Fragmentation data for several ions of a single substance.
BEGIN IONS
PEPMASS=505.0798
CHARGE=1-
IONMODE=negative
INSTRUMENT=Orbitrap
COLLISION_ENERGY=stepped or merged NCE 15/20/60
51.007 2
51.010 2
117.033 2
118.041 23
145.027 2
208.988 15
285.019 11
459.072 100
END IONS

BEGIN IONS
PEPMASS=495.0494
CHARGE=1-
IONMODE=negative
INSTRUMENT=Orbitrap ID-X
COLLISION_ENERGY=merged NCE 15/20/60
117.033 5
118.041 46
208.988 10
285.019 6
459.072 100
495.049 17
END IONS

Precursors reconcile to 460.0816 from 505.0798 as [M+HCOO]-, 460.0800 from 495.0494 as [M+Cl]-.
What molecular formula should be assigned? C21H15F3N4O3S. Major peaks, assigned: from the [M+Cl]- precursor, 459.072 C21H14F3N4O3S-; 118.041 C6H4N3-; 117.033 C6H3N3-. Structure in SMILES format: c1cc(CNC(=O)c2cnc3[nH]ncc3c2)ccc1S(=O)(=O)c1cccc(C(F)(F)F)c1.
